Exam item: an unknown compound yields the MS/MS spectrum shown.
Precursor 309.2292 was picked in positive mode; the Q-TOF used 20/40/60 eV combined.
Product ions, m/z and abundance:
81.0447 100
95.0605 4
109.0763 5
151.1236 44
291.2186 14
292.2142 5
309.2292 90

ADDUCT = [M+H]+
NEUTRAL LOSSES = H2O (water) to 291.2186
FORMULA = C16H28N4O2
SMILES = CCC(CC)n1ccc(CN2CCCC(O)(CC(N)=O)C2)n1
NAME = 2-(3-hydroxy-1-{[1-(pentan-3-yl)-1H-pyrazol-3-yl]methyl}piperidin-3-yl)acetamide
